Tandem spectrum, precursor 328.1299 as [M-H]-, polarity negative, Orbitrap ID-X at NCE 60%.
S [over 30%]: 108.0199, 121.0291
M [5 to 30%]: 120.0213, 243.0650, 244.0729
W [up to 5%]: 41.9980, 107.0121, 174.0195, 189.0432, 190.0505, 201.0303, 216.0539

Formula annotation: C17H19N3O4
Precursor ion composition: C17H18N3O4-
What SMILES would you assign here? COC(=O)c1ccc(C(=O)Nc2cnn(C3CCOCC3)c2)cc1
